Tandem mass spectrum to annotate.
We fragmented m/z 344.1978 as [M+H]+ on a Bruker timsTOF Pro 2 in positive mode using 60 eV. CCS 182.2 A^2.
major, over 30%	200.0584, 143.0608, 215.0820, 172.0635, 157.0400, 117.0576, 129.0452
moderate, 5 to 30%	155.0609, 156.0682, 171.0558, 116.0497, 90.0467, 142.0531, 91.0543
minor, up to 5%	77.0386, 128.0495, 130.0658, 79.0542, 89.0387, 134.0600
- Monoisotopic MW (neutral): 343.1896
- Which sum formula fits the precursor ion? C19H26N3O3+
- Formula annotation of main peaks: 215.0820 C12H11N2O2+, 200.0584 C11H8N2O2+, 143.0608 C9H7N2+
- m/z 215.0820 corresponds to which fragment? C12H11N2O2+
- Proposed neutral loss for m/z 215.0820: C7H15NO
- Indicative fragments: 77.0386 = phenyl
- Determine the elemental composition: C19H25N3O3
- What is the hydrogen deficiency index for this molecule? 9
- Substructures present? amide; methoxy; benzene ring; pyrazole
- Library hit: N-ethyl-1-(2-methoxy-5-methylphenyl)-N-[(oxolan-3-yl)methyl]-1H-pyrazole-3-carboxamide
- Identify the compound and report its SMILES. CCN(CC1CCOC1)C(=O)c1ccn(-c2cc(C)ccc2OC)n1
